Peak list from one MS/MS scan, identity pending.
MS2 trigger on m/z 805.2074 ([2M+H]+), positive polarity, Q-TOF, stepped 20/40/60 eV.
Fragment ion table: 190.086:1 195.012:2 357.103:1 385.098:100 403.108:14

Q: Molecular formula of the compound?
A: C18H18N4O5S
Q: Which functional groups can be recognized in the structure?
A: carboxylic acid; aniline nitrogen; sulfonamide; benzene ring
Q: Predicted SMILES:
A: c1cc(S(=O)(=O)Nc2cccc(-n3cn[nH]c3=O)c2C)c(C)c(C(=O)O)c1C
Q: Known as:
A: 2,6-dimethyl-3-{[2-methyl-3-(5-oxo-4,5-dihydro-1H-1,2,4-triazol-4-yl)phenyl]sulfamoyl}benzoic acid
